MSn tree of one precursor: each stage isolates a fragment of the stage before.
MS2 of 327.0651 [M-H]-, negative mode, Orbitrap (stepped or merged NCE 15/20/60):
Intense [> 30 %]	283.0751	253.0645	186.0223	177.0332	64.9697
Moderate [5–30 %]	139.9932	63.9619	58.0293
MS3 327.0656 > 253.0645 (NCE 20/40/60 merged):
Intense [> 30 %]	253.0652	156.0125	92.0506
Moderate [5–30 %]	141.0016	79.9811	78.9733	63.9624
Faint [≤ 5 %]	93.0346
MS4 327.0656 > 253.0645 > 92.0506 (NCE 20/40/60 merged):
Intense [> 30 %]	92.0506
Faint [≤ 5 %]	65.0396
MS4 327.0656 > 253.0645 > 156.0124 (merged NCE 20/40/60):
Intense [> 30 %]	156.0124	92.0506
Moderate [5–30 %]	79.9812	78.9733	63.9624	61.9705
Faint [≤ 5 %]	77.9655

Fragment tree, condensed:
C13H15N2O6S- -(C2H2O3)-> C11H13N2O3S- -(C5H7NO)-> C6H6NO2S-
1. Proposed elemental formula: C13H16N2O6S
2. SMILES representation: COc1ccc(S(=O)(=O)NC2CC(=O)N(C)C2)cc1C(=O)O
